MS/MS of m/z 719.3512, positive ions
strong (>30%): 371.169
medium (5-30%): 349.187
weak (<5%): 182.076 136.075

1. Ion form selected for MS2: [2M+Na]+
2. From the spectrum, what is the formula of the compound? C17H24N4O4
3. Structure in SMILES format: COCC1(C(=O)O)CCCN1C(=O)C1CCN(c2cnccn2)CC1
4. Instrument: Bruker timsTOF Pro 2
5. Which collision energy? 40 eV
6. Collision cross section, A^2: 238.7
